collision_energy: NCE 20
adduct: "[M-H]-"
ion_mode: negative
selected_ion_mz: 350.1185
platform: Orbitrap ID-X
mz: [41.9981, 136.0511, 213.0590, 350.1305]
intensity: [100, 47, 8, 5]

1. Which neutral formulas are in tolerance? C16H19ClFN5O (-1.3 ppm), C13H22FN3O5S (-1.8 ppm), C11H16F3N7O3 (-2.6 ppm), C13H20ClF2N5O2 (-4.5 ppm); 39 CHNOPSFCl formulas within 5 ppm
2. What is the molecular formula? C16H19ClFN5O
3. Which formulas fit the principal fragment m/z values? 136.0511 C6H6N3O-, 41.9981 CNO-
4. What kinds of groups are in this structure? aniline nitrogen; urea; benzene ring; piperazine; pyrazole; aryl fluoride; aryl chloride
5. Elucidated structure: N(Cc1cc(C)[nH]n1)C(=O)N1CCN(c2ccc(F)cc2Cl)CC1
